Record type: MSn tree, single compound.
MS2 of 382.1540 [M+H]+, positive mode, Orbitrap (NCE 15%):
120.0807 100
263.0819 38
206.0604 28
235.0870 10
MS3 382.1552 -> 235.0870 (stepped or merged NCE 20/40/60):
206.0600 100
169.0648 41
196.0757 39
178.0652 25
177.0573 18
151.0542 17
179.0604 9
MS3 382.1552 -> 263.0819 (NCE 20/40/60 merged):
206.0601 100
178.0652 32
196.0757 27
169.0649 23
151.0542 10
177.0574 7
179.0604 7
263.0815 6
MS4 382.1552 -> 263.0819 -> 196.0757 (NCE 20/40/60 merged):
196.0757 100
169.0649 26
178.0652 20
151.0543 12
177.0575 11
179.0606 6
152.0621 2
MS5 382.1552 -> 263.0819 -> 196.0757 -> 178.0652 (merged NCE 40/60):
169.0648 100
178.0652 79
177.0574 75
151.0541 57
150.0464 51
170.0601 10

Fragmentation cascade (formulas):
C24H20N3O2+ -(C9H9NO)-> C15H11N2O+
C24H20N3O2+ -(C8H9N)-> C16H11N2O2+ -(C3HNO)-> C13H10NO+ -(H2O)-> C13H8N+
- Formula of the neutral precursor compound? C24H19N3O2
- Elucidated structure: N#Cc1ccccc1-c1ccccc1C(=O)NCC(=O)N1CCc2ccccc21
- Proposed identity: 2'-cyano-N-[2-(2,3-dihydro-1H-indol-1-yl)-2-oxoethyl]-[1,1'-biphenyl]-2-carboxamide
